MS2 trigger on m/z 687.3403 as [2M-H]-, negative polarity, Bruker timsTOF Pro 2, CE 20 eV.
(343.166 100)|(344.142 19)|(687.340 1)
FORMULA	C19H24N2O4
FRAGMENTS	343.166 C19H23N2O4-
